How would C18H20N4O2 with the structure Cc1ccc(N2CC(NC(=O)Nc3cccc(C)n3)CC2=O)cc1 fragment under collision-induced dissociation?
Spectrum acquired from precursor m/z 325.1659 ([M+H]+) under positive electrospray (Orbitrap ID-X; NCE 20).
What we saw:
{152.082, 100}[C7H10N3O+] {174.092, 65}[C11H12NO+] {325.166, 29}[C18H21N4O2+] {109.076, 27}[C6H9N2+] {135.055, 18}[C7H7N2O+] {175.087, 7}[C10H11N2O+] {217.098, 5}[C12H13N2O2+] {151.087, 5} {191.118, 4}[C11H15N2O+] {307.156, 3}[C18H19N4O+]
